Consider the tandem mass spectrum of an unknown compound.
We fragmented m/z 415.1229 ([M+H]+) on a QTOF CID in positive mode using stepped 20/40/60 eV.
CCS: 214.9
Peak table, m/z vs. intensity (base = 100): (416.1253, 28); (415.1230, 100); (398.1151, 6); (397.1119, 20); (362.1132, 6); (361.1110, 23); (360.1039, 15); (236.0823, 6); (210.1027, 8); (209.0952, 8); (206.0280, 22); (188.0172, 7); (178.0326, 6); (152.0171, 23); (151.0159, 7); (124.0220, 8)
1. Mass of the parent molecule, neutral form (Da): 414.1150
2. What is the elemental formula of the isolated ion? C23H19N4O2S+
3. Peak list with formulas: 397.1119 C23H17N4OS+; 361.1110 C20H17N4OS+; 236.0823 C14H10N3O+; 210.1027 C13H12N3+; 206.0280 C10H8NO2S+; 188.0172 C10H6NOS+; 152.0171 C7H6NOS+; 124.0220 C6H6NS+
4. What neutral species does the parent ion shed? H2O (water) to 397.1119
5. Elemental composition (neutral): C23H18N4O2S
6. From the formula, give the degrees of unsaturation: 17
7. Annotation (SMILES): O=C1CCSc2ccc(C(=O)Nc3cccc(-c4nc5ccccc5[nH]4)c3)cc2N1
8. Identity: N-[3-(1H-1,3-benzodiazol-2-yl)phenyl]-4-oxo-2,3,4,5-tetrahydro-1,5-benzothiazepine-7-carboxamide
